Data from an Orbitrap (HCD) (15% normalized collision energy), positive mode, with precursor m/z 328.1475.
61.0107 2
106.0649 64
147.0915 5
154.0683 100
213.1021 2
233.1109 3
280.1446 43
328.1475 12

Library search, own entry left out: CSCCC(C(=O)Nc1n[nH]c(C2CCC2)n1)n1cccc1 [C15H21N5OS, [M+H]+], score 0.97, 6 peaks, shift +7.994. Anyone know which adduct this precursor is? [M+H]+. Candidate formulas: C8H19F2N9OS (+0.3 ppm), C10H17N9O4 (-0.4 ppm), C18H21N3OS (-0.9 ppm), C12H20F3N3O4 (-1.1 ppm), C20H22ClNO (+3.8 ppm); 18 CHNOPSFCl formulas within 5 ppm. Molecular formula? C18H21N3OS. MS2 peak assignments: 280.1446 C17H18N3O+; 154.0683 C8H12NS+; 147.0915 C9H11N2+; 106.0649 C7H8N+. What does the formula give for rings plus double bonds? 10. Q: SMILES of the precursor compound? CSCCC(C(=O)Nc1ccc2c(ccn2C)c1)n1cccc1.
